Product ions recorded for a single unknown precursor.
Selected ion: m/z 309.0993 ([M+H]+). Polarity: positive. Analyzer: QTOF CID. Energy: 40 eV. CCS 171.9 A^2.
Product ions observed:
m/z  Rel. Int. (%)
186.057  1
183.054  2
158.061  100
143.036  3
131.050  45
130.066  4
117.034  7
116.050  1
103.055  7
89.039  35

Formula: C16H12N4O3
Name: 2-methyl-3-[3-(5-methyl-1,3-oxazol-4-yl)-1,2,4-oxadiazol-5-yl]-1,2-dihydroisoquinolin-1-one
Smiles: Cc1ocnc1-c1noc(-c2cc3ccccc3c(=O)n2C)n1
